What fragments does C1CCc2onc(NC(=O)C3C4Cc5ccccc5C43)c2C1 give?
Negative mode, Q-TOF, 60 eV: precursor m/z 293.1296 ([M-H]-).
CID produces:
mz,intensity,formula
81.0349,14,C5H5O-
108.0333,30,C5H4N2O-
119.0599,32,C7H7N2-
128.0626,18,C10H8-
129.0708,100,C10H9-
135.0562,91,C7H7N2O-
136.0636,58,C7H8N2O-
195.0589,16,
